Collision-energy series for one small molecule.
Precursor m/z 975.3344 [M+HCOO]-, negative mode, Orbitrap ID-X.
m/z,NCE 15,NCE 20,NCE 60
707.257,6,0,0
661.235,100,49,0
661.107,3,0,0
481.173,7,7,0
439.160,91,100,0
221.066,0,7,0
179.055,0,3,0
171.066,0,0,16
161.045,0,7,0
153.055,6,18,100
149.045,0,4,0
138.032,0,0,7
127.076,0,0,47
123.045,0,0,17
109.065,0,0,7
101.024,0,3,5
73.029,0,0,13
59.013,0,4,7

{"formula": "C42H58O23", "name": "Gymnoside III", "smiles": "CC(=O)OCC1OC(OC(CC(=O)OCc2ccc(OC3OC(CO)C(O)C(O)C3O)cc2)(CC(C)C)C(=O)OCc2ccc(OC3OC(CO)C(O)C(O)C3O)cc2)C(O)C(O)C1O", "main_genus": "Gymnadenia"}
